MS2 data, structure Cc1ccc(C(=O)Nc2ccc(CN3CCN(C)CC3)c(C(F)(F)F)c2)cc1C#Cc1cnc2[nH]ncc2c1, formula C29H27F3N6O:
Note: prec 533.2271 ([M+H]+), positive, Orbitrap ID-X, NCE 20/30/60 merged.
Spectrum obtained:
{58.0650, 3} / {99.0914, 4} / {101.1071, 44} / {176.0621, 3} / {177.0700, 4} / {178.0651, 5} / {203.0730, 5} / {204.0807, 14} /
{205.0760, 10} / {215.0605, 3} / {231.0790, 10} / {232.0868, 14} / {250.0973, 4} / {260.0815, 100} / {433.1271, 5} / {533.2270, 8}
